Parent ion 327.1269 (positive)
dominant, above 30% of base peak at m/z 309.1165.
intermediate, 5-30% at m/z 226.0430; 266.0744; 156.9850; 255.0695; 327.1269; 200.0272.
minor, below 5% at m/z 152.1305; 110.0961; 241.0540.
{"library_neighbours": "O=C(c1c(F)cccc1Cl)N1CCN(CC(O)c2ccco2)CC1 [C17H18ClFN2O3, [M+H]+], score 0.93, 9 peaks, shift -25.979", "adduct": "[M+H]+", "candidate_formulas": "C16H20ClFN2O2 (-0.3 ppm), C14H16F2N4O3 (+1.8 ppm), C18H24Cl2O (-2.4 ppm); 24 CHNOPSFCl formulas within 5 ppm", "formula": "C16H20ClFN2O2", "smiles": "O=C(c1c(F)cccc1Cl)N1CCN(CC(O)C2CC2)CC1", "instrument": "Orbitrap ID-X", "collision_energy": "NCE 30"}
